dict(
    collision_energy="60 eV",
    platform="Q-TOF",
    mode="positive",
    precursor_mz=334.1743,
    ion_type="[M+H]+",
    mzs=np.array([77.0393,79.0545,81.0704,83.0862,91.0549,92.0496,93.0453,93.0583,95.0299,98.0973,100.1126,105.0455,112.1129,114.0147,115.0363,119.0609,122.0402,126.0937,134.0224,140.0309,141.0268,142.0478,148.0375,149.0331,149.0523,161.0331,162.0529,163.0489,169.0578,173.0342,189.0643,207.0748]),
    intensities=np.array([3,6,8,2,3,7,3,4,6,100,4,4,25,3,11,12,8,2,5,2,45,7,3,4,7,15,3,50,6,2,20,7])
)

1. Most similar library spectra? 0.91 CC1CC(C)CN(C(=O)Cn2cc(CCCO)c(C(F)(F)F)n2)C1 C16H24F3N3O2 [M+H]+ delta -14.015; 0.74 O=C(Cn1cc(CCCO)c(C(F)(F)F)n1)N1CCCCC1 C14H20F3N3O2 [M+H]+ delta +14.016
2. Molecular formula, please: C15H22F3N3O2
3. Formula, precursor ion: C15H23F3N3O2+
4. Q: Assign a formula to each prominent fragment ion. 189.0643 C8H8F3N2+; 163.0489 C6H6F3N2+; 161.0331 C6H4F3N2+; 112.1129 C7H14N+; 98.0973 C6H12N+
5. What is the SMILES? O=C(Cn1cc(CCCO)c(C(F)(F)F)n1)N1CCCCCC1
6. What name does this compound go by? 1-(azepan-1-yl)-2-[4-(3-hydroxypropyl)-3-(trifluoromethyl)-1H-pyrazol-1-yl]ethan-1-one
